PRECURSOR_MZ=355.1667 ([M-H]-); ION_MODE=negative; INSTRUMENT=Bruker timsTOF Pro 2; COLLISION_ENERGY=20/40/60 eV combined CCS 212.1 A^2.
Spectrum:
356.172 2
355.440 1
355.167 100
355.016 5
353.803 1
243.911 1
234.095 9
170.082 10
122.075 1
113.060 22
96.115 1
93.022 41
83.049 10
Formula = C20H24N2O4
Smiles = O=C(NCC1(CO)CCOCC1)c1ccnc(OCc2ccccc2)c1
Name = 2-(benzyloxy)-N-{[4-(hydroxymethyl)oxan-4-yl]methyl}pyridine-4-carboxamide
